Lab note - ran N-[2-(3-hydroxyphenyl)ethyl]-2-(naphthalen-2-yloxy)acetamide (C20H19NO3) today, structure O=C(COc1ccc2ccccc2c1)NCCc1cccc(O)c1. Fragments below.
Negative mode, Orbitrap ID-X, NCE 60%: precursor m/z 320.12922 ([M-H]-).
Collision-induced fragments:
S, above 30% of base peak:
142.06557, 143.04957
M, 5-30%:
107.04967
W, below 5%:
65.03913
